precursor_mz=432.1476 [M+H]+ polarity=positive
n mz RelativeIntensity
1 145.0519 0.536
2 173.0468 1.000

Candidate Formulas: C22H25NO6S (+0.2 ppm), C23H21N5O2S (-3.0 ppm), C31H17N3 (-4.5 ppm); 93 CHNOPSFCl formulas within 5 ppm
Formula: C22H25NO6S
Groups: ester, methoxy, aniline nitrogen, sulfonamide, benzene ring, furan
Smiles: c1cc(NS(=O)(=O)c2c(C)cc(C)cc2C)cc2c(C(=O)OCCOC)c(C)oc12
Instrument: Orbitrap ID-X
Collision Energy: NCE 60
